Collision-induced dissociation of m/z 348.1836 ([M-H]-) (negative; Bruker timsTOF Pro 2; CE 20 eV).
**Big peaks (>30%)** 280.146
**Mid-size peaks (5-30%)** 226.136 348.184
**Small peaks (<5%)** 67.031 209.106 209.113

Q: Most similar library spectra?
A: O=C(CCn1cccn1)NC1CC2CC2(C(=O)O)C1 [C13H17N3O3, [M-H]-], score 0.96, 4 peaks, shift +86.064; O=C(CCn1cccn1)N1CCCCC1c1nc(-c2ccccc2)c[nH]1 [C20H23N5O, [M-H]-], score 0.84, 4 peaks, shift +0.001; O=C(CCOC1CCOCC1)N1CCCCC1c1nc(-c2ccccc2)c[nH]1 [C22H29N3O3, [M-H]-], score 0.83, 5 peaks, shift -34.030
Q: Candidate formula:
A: C20H23N5O
Q: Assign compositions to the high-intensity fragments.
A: 280.146 C17H18N3O-, 226.136 C14H16N3-, 67.031 C3H3N2-
Q: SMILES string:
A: O=C(CCn1ccnc1)N1CCCCC1c1nc(-c2ccccc2)c[nH]1
